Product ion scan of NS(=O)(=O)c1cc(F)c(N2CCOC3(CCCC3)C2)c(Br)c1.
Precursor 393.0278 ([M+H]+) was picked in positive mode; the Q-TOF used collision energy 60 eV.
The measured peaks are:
280.939	100
81.071	98
225.967	72
200.960	63
79.055	49
217.963	47
122.040	29
136.055	26
231.976	25
77.039	25
139.043	22
148.056	20
215.946	17
268.017	17
118.053	15
284.006	14
